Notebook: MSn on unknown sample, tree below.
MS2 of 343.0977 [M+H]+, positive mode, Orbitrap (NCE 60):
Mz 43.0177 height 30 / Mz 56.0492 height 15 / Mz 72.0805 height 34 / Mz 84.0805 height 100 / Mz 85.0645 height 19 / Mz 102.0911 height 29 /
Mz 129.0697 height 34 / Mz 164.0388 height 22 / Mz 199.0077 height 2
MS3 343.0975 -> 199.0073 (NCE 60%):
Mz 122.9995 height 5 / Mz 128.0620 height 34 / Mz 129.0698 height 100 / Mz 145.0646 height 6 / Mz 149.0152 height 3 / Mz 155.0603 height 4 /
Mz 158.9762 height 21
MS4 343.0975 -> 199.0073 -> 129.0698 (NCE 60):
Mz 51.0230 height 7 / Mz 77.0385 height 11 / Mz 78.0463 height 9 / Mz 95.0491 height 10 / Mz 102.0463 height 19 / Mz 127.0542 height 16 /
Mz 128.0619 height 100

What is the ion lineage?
C16H21Cl2N2O2+ -(C6H12N2O2)-> C10H9Cl2+ -(Cl2)-> C10H9+
What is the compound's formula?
C16H20Cl2N2O2
Known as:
1-[(2R,3R)-2-methyloxolan-3-yl]-3-[(1r,3r)-3-(3,4-dichlorophenyl)cyclobutyl]urea
Translate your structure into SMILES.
CC1OCCC1NC(=O)NC1CC(c2ccc(Cl)c(Cl)c2)C1
